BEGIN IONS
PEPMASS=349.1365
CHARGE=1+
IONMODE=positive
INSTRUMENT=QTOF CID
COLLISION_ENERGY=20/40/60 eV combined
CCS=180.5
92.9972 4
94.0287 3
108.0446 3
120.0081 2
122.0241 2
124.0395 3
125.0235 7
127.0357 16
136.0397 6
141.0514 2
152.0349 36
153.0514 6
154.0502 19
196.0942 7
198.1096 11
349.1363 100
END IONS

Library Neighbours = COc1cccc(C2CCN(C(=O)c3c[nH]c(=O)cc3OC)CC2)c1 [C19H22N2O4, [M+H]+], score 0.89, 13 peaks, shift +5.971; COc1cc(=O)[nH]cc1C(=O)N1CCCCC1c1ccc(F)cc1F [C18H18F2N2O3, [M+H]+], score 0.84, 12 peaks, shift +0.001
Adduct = [M+H]+
Candidate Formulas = C18H18F2N2O3 (+1.9 ppm), C18H21FN2O2S (-4.5 ppm), C12H20F4N2O5 (-4.6 ppm), C12H23ClF2N2O5 (+8.2 ppm), C9H22ClFN6O5 (-9.2 ppm); 84 CHNOPSFCl formulas within 10 ppm
Formula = C18H18F2N2O3
Smiles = COc1cc(=O)[nH]cc1C(=O)N1CCC(c2c(F)cccc2F)CC1
